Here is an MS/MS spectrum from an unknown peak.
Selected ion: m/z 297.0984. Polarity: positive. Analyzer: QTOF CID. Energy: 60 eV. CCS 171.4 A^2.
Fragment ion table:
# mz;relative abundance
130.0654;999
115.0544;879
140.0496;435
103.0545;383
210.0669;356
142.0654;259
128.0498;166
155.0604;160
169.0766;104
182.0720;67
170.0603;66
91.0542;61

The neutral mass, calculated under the [M+H]+ assumption, is 297.0984 - 1.0073 = 296.0911 Da.
With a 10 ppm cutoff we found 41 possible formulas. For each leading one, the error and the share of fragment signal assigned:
C15H12N4O3 +0.6 ppm, 100%
C13H9FN8 -7.8 ppm, 100%
C15H12F4N2 -8.6 ppm, 100%
The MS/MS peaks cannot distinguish C15H12N4O3 from C13H9FN8. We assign C15H12N4O3 (+0.6 ppm error, RDBE 12).
Fragment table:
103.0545 C8H7+, loss of C7H6N4O3
91.0542 C7H7+, loss of C8H6N4O3; benzyl/tropylium
Bond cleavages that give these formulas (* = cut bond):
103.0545 *C=Cc1ccccc1
Identified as 7-hydroxy-1-methyl-6-(2-phenylethenyl)-1,2,3,4-tetrahydropteridine-2,4-dione (C15H12N4O3); SMILES: c1cccc(C=Cc2nc3c(=O)[nH]c(=O)n(C)c3nc2O)c1
Stereochemistry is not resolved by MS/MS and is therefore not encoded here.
